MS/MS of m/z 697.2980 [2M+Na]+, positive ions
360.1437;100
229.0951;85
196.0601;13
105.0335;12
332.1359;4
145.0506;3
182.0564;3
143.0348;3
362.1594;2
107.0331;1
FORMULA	C18H19N5O2
FRAGMENTS	360.1437 C18H19N5NaO2+, 145.0506 C7H5N4+, 105.0335 C7H5O+
DIAGNOSTIC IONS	105.0335 = benzoyl
SMILES	O=C(NCc1cn(Cc2noc3c2CCCC3)nn1)c1ccccc1
NAME	N-({1-[(4,5,6,7-tetrahydro-1,2-benzoxazol-3-yl)methyl]-1H-1,2,3-triazol-4-yl}methyl)benzamide
INSTRUMENT	Bruker timsTOF Pro 2
COLLISION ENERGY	60 eV
CCS	256.4
